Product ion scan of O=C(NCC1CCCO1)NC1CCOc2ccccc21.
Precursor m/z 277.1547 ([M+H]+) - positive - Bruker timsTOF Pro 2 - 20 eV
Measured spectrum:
DOMINANT, 30-100%: 102.0923 [C5H12NO+], 133.0657 [C9H9O+]
INTERMEDIATE, 5-30%: 85.0651 [C5H9O+], 145.0980 [C6H13N2O2+]
MINOR, 0-5%: 105.0702 [C8H9+]
